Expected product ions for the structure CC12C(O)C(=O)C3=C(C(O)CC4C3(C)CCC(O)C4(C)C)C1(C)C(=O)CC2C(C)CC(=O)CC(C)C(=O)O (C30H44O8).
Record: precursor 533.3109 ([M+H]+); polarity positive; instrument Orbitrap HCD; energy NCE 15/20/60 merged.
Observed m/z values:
69.033,52
107.085,11
119.085,14
121.101,25
139.075,25
149.096,16
213.091,17
349.216,25
367.226,20
385.201,12
451.284,44
461.268,35
469.294,20
479.279,52
497.289,100
515.300,98
